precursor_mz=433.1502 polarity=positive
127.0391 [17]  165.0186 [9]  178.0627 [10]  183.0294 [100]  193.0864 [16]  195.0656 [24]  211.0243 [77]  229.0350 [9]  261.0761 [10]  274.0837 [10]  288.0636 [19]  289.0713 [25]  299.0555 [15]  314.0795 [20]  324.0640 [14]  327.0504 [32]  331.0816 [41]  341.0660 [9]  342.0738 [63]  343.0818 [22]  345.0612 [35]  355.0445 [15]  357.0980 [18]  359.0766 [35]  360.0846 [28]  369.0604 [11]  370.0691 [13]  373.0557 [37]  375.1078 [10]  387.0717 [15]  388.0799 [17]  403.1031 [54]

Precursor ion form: [M+H]+. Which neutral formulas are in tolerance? C22H24O9 (+2.1 ppm), C14H19F3N10OS (+3.0 ppm), C24H16N8O (-4.1 ppm); 110 CHNOPSFCl formulas within 5 ppm. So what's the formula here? C22H24O9. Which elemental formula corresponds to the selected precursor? C22H25O9+. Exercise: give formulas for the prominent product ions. 403.1031 C20H19O9+; 357.0980 C19H17O7+; 193.0864 C11H13O3+. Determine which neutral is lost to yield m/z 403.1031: C2H6. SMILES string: COc1cc(-c2oc3c(OC)c(OC)cc(OC)c3c(=O)c2OC)cc(OC)c1OC. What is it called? Hibiscetin heptamethyl ether. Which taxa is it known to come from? Murraya paniculata, Murraya exotica. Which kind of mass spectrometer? Orbitrap ID-X. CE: NCE 60%.
